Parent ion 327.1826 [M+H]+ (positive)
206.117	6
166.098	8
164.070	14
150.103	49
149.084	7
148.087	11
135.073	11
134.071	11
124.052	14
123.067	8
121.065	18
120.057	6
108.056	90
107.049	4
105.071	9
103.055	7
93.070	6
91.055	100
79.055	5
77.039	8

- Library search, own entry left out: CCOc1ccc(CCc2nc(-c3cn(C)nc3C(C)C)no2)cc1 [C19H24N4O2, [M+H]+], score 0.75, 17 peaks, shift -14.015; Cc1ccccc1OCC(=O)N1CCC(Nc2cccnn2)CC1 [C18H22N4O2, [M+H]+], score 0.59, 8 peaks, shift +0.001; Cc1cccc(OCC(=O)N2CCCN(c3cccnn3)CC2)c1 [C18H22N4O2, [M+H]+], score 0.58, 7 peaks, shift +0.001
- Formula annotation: C18H22N4O2
- What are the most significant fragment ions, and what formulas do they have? 123.067 C5H7N4+, 121.065 C8H9O+, 105.071 C8H9+, 91.055 C7H7+, 77.039 C6H5+
- Any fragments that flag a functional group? 91.055 = benzyl/tropylium, 77.039 = phenyl
- Structure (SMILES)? COc1ccccc1CCc1nc(-c2cn(C)nc2C(C)C)no1
- Which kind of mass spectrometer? Bruker timsTOF Pro 2
- Collision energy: 60 eV
- CCS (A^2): 185.8
